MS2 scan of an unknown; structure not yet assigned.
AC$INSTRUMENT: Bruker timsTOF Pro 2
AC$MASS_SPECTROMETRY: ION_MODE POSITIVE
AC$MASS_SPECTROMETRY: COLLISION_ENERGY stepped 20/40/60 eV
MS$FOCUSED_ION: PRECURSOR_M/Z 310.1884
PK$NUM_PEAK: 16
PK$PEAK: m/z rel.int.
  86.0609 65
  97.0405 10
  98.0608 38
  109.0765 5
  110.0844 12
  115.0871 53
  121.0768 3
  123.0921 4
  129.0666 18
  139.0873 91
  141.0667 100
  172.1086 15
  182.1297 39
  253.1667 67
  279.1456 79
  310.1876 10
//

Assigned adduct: [M+H]+. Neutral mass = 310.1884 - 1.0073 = 309.1811 Da.
10 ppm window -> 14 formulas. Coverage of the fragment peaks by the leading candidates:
C11H24FN5O4 -0.4 ppm, 58%
C14H23N5O3 +3.3 ppm, 100%
C9H24ClN9O +6.1 ppm, 72%
For C14H23N5O3, m/z 129.0666 corresponds to C5H9N2O2+; C9H24ClN9O offers no such fragment.
Formula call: C14H23N5O3 | +3.3 ppm | RDBE 6
Annotated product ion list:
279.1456 C13H19N4O3+, loss of methylamine (CH5N)
253.1667 C12H21N4O2+, loss of C2H3NO
141.0667 C6H9N2O2+, loss of C8H15N3O
139.0873 C7H11N2O+, loss of C7H13N3O2
86.0609 C4H8NO+, loss of C10H16N4O2
Substructure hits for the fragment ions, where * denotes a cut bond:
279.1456 *C(=O)NCCC(=O)N1CCOCC1c1c(C)n[nH]c1C
253.1667 *NCCC(=O)N1CCOCC1c1c(C)n[nH]c1C
139.0873 *OCC(*)c1c(C)n[nH]c1C
86.0609 *C1COCCN1*
The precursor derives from 1-{3-[3-(3,5-dimethyl-1H-pyrazol-4-yl)morpholin-4-yl]-3-oxopropyl}-3-methylurea (C14H23N5O3), SMILES CNC(=O)NCCC(=O)N1CCOCC1c1c(C)n[nH]c1C.
